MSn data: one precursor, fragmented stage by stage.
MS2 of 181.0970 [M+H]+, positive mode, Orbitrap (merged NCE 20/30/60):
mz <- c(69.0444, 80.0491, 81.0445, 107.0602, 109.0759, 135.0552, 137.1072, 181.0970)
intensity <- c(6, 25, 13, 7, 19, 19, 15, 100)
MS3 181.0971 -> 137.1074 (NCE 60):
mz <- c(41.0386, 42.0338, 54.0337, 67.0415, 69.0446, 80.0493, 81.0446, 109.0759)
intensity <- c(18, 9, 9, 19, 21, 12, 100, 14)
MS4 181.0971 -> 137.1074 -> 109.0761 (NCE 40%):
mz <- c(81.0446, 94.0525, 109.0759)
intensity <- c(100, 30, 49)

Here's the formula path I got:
C9H13N2O2+ -(CO2)-> C8H13N2+ -(C2H4)-> C6H9N2+
{"formula": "C9H12N2O2", "smiles": "C1CC1c1c(C(=O)O)cnn1CC", "name": "5-cyclopropyl-1-ethyl-1H-pyrazole-4-carboxylic acid"}
